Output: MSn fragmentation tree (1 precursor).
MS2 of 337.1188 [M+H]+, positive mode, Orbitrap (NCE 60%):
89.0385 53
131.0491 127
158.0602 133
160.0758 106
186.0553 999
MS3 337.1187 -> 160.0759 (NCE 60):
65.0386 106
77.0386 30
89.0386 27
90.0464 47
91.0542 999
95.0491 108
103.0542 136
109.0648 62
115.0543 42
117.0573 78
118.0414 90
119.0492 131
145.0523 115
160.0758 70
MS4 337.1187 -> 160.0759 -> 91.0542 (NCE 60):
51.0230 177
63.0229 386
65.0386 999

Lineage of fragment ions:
C19H17N2O4+ -(C9H7NO3)-> C10H10NO+ -(C3H3NO)-> C7H7+
{"formula": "C19H16N2O4", "smiles": "c1(NC(=O)c2cn(C)c(=O)c3ccccc23)ccc2c(c1)OCCO2", "name": "CeMMEC1"}
